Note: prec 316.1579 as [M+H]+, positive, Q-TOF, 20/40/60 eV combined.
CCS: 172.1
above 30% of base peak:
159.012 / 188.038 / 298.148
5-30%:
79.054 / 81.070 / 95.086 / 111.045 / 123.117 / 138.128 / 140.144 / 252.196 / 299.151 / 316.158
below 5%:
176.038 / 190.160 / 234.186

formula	C15H25NO4S
rdbe	4
groups	alcohol, sulfonamide, furan
smiles	Cc1cc(S(=O)(=O)NCC2(CCO)CCCCC2)c(C)o1
